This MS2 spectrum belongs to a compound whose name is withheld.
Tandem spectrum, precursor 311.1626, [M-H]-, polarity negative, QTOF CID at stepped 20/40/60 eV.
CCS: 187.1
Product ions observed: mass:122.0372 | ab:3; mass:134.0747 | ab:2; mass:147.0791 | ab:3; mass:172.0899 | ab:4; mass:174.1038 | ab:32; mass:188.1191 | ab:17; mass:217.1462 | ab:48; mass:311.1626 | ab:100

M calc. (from [M-H]-): 311.1626 + 1.0073 = 312.1699 Da
Formula: C16H20N6O, +0.1 ppm, RDBE 10 (one of 29 candidates at 10 ppm).
Breaking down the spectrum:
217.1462 C12H17N4-, loss of C4H2N2O
188.1191 C11H14N3-, loss of C5H5N3O
174.1038 C10H12N3-, loss of C6H7N3O
172.0899 C10H10N3-, loss of C6H9N3O
Annotated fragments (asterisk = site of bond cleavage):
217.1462 *N1CC(c2nc(C3CC3)n[nH]2)C(C2CC2)C1
174.1038 *C(c1nc(C2CC2)n[nH]1)C(*)C1CC1
172.0899 *C(c1nc(C2CC2)n[nH]1)C(*)C1CC1
So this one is 3-cyclopropyl-5-[(3R,4R)-4-cyclopropyl-1-(1H-pyrazole-3-carbonyl)pyrrolidin-3-yl]-1H-1,2,4-triazole, C16H20N6O, with SMILES c1(C2CC2)n[nH]c(C2CN(C(=O)c3cc[nH]n3)CC2C2CC2)n1.
Stereo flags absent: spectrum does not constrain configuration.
